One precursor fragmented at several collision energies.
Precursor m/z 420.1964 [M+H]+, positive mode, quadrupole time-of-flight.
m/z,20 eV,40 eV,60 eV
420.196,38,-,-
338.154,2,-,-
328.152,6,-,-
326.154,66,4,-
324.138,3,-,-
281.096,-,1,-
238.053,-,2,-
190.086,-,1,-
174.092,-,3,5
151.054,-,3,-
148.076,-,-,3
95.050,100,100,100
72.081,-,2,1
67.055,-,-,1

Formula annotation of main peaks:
326.154 C15H24N3O3S+, 95.050 C6H7O+
Q: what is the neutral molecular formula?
C21H29N3O4S
Enter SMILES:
CC(=O)N1CCCc2cc(S(=O)(=O)N(CCN(C)C)Cc3ccc(C)o3)ccc21
